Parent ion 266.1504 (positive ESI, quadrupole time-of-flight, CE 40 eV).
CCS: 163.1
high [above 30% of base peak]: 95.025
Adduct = [M+H]+
Formula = C13H19N3O3
Fragments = 95.025 C4H3N2O+
Groups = carboxylic acid, amide, pyrrolidine, pyrazole
Smiles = CC(C)(C)n1cc(C(=O)N2CCCC2C(=O)O)cn1
Name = (2R)-1-(1-tert-butyl-1H-pyrazole-4-carbonyl)pyrrolidine-2-carboxylic acid
